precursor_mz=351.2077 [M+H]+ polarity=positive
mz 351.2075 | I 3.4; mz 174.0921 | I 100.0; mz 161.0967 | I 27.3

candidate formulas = C22H26N2O2 (+2.8 ppm), C14H31ClN6S (-4.3 ppm), C18H32ClFO3 (-5.6 ppm), C27H26 (-8.6 ppm); 32 CHNOPSFCl formulas within 10 ppm
formula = C22H26N2O2
smiles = CC1(C)Cc2cccc(CNCc3ccc(N4CCCC4=O)cc3)c2O1
name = 1-[4-({[(2,2-dimethyl-2,3-dihydro-1-benzofuran-7-yl)methyl]amino}methyl)phenyl]pyrrolidin-2-one
instrument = Bruker timsTOF Pro 2
collision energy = 20 eV
ccs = 193.4
